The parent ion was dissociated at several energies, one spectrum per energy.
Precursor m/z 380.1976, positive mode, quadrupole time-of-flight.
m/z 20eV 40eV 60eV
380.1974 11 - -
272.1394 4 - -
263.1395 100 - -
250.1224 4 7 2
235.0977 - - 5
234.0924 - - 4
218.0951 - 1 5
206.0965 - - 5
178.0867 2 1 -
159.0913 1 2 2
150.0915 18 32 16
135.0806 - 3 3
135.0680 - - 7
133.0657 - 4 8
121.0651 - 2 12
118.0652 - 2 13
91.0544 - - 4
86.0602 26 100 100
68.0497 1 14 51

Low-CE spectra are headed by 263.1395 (C14H19N2O3+); high-CE spectra are headed by 86.0602 (C4H8NO+).
Adduct: [M+H]+
Formula: C22H25N3O3
Name: 4-hydroxy-N-[2-(1H-indol-3-yl)-2-(4-methoxyphenyl)ethyl]pyrrolidine-2-carboxamide
Smiles: COc1ccc(C(CNC(=O)C2CC(O)CN2)c2c[nH]c3ccccc23)cc1
